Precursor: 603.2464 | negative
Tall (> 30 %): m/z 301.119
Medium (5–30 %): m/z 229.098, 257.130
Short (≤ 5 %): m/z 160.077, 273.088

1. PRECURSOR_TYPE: [2M-H]-
2. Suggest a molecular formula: C16H18N2O4
3. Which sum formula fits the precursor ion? C32H35N4O8-
4. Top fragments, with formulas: 301.119 C16H17N2O4-; 273.088 C14H13N2O4-; 257.130 C15H17N2O2-; 229.098 C13H13N2O2-; 160.077 C10H10NO-
5. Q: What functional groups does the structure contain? carboxylic acid, amide, lactam, benzene ring
6. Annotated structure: O=C(NC1(C(=O)O)CCC1)c1ccc(N2CCCC2=O)cc1
7. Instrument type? Bruker timsTOF Pro 2
8. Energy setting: 20/40/60 eV combined
9. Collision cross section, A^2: 240.6
